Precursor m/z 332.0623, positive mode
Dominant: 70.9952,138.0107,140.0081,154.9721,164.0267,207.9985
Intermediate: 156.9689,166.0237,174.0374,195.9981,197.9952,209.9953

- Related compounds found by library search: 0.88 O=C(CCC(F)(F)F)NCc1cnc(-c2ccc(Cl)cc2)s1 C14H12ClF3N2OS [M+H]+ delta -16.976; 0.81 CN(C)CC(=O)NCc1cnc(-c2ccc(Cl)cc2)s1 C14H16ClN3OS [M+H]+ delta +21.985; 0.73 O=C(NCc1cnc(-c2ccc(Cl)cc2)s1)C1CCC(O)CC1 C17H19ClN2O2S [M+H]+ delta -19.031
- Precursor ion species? [M+H]+
- Candidate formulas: C16H14ClN3OS (+1.2 ppm), C15H16Cl2FNO2 (+2.5 ppm), C10H14Cl2F3N5 (-8.5 ppm); 84 CHNOPSFCl formulas within 10 ppm
- What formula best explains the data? C16H14ClN3OS
- Annotate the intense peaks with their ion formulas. 207.9985 C10H7ClNS+, 195.9981 C9H7ClNS+, 174.0374 C10H8NS+
- Elucidated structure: C1CC1(C#N)CC(=O)NCc1cnc(-c2ccc(Cl)cc2)s1
- Instrument: Bruker timsTOF Pro 2
- CE: 60 eV
- Collision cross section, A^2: 176.1
